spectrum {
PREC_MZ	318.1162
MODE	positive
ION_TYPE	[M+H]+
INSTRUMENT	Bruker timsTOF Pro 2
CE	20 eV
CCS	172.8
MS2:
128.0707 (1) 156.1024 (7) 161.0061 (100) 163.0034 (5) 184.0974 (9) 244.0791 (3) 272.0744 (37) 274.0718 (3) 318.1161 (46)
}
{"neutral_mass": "317.1086", "formula": "C17H19NO3S", "fragments": "272.0744 C15H14NO2S+; 184.0974 C9H14NO3+; 161.0061 C9H5OS+; 156.1024 C8H14NO2+", "neutral_losses": "C2H6O (ethanol) to 272.0744", "rdbe": "9", "smiles": "c1c(C(=O)N2CCCC(C(=O)OCC)C2)sc2ccccc12"}
